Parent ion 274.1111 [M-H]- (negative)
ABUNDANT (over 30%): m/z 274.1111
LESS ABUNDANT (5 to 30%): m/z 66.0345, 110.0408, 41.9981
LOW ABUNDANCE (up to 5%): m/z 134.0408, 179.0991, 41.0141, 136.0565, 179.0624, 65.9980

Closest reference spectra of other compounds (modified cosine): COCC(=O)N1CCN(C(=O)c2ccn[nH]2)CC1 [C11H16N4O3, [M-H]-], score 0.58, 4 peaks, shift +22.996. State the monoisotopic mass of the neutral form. 275.1182. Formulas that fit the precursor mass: C13H14FN5O (+0.5 ppm), C9H19F2NO6 (+1.2 ppm), C16H13N5 (+4.7 ppm); 7 CHNOPSFCl formulas within 5 ppm. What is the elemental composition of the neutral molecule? C13H14FN5O. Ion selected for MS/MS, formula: C13H13FN5O-. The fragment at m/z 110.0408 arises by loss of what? C7H8N4O. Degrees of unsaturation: 9. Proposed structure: O=C(c1cn[nH]n1)N1CCN(c2ccc(F)cc2)CC1. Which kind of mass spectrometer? Orbitrap ID-X. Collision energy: NCE 20/45/60 merged.
